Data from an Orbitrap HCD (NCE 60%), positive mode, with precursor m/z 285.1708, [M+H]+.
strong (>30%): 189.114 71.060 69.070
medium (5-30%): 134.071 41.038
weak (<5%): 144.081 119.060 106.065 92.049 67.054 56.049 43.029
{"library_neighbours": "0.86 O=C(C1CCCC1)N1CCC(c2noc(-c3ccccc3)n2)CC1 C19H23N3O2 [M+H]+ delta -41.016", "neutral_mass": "284.1637", "formula": "C16H20N4O", "groups": "amide, benzene ring", "smiles": "CCc1nc(-c2ccccc2NC(=O)C2CCCC2)n[nH]1"}
